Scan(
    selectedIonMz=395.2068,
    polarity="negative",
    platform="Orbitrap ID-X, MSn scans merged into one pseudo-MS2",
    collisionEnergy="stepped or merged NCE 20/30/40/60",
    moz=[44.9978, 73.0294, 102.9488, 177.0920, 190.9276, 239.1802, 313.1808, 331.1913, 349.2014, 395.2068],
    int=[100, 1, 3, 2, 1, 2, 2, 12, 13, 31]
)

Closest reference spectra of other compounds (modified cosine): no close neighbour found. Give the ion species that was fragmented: [M+HCOO]-. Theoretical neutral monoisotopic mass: 350.2093. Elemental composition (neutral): C20H30O5. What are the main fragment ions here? 349.2014 C20H29O5-, 331.1913 C20H27O4-. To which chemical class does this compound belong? Diterpenoids. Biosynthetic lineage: Terpenoids; Diterpenoids. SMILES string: C=C1C(=O)C23C(O)CC4C(C)(C)CCC(O)C4(CO)C2CCC1C3O. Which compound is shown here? kamebakaurin. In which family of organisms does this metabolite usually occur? Lamiaceae.
